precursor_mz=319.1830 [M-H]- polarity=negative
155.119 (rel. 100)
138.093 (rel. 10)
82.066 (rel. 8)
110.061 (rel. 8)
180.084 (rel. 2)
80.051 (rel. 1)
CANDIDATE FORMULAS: C18H25FN2O2 (+0.8 ppm), C18H28N2OS (-6.1 ppm), C16H24F4N2 (+8.5 ppm); 18 CHNOPSFCl formulas within 10 ppm
FORMULA: C18H25FN2O2
SMILES: CCNC(=O)C1(NC(=O)CC(C)c2cccc(F)c2)CCCC1
INSTRUMENT: Bruker timsTOF Pro 2
COLLISION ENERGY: 40 eV
CCS: 180.4
